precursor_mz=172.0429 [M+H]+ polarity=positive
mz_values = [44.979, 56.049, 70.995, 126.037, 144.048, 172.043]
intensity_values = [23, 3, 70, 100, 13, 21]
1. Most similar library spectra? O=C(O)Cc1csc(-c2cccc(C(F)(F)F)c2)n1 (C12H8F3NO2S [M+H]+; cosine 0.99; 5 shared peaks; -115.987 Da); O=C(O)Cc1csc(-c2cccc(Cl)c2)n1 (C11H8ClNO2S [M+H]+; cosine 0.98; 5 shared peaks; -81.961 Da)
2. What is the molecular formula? C7H9NO2S
3. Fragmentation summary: 144.048 C6H10NOS+; 126.037 C6H8NS+
4. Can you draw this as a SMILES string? CCc1nc(CC(=O)O)cs1
5. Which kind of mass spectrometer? Orbitrap ID-X
6. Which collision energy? merged NCE 20/30/60
